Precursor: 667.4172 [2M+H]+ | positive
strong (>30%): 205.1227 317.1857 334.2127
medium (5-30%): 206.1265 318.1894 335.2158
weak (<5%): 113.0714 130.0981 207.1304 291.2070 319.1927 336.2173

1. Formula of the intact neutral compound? C18H27N3O3
2. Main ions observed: 334.2127 C18H28N3O3+; 317.1857 C18H25N2O3+; 205.1227 C13H17O2+
3. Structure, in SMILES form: CC(C)c1cc(C(=O)NC2CCN(C(N)=O)C2)c(O)c(C(C)C)c1
4. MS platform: Bruker timsTOF Pro 2
5. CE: stepped 20/40/60 eV
6. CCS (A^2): 252.8
